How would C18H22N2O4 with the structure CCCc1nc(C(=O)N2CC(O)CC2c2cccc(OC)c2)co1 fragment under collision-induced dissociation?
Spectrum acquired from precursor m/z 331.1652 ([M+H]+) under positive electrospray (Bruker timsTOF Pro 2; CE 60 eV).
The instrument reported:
# INTENSE (30-100%)
144.058 / 127.055 / 110.061 / 116.063 / 138.056
# MODERATE (5-30%)
115.056 / 128.063 / 82.066
# FAINT (0-5%)
80.051 / 158.073 / 159.081 / 126.047 / 91.056
